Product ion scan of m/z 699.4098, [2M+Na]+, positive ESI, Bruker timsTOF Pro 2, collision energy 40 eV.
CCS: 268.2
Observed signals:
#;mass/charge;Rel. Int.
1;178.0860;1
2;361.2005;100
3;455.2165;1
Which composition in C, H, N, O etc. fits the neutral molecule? C20H26N4O. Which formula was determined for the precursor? C40H52N8NaO2+.
